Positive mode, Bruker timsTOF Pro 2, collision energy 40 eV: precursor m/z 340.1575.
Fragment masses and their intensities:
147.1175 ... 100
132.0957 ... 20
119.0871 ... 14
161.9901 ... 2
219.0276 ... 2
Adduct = [M+H]+
Formula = C17H25NO4S
Smiles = CC(C)(C)c1ccc(COC(=O)CN2CCS(=O)(=O)CC2)cc1
